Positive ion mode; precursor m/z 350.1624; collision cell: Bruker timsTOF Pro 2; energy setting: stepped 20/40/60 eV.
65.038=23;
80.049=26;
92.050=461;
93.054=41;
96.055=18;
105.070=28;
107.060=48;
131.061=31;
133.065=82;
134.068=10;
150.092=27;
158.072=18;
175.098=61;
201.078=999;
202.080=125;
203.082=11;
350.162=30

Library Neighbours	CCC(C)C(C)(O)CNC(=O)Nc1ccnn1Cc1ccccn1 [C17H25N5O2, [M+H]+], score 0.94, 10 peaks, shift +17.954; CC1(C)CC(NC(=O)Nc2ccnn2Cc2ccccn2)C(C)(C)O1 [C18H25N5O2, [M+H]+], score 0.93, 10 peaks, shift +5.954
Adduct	[M+H]+
Neutral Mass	349.1539
Candidate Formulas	C19H19N5O2 (+3.6 ppm), C9H25F2N7OS2 (+6.1 ppm), C16H29ClNO3P (-6.4 ppm), C8H25ClFN9OS (-6.9 ppm), C9H25FN5O6P (+7.1 ppm); 51 CHNOPSFCl formulas within 10 ppm
Formula	C19H19N5O2
Smiles	O=C(Nc1ccnn1Cc1ccccn1)NC1c2ccccc2CC1O
